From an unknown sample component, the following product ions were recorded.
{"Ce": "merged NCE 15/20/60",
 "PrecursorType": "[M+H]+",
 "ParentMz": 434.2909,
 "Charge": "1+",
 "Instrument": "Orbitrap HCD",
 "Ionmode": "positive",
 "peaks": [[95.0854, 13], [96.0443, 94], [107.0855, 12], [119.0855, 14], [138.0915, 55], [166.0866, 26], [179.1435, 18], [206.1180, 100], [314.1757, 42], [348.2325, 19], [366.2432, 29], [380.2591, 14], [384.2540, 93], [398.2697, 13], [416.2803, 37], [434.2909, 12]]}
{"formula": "C25H39NO5", "smiles": "COC1CC(=O)C23C(=O)NC(CC(C)C)C2C(C)C(C)=CC3C=C(C)CCC(O)C1O", "name": "Flavichalasine F", "main_family": "Trichocomaceae"}
